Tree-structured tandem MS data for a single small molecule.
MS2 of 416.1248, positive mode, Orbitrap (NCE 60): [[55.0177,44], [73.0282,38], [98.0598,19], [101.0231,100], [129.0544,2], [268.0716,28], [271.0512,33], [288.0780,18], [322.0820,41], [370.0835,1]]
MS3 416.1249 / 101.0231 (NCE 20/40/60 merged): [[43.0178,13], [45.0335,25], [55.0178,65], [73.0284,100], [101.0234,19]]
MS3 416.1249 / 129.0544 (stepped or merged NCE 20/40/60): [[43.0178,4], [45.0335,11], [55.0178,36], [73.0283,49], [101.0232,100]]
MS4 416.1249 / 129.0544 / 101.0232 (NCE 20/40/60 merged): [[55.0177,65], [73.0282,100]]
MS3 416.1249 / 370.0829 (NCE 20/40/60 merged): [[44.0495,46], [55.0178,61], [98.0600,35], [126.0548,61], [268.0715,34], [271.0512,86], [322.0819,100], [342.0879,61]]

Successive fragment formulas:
C18H21F3N3O3S+, minus C2H6O gives C16H15F3N3O2S+
Q: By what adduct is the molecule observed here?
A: [M+H]+
Q: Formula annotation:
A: C18H20F3N3O3S
Q: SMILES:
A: CCOC(=O)CCC(=O)N1CCN(c2nc3c(C(F)(F)F)cccc3s2)CC1
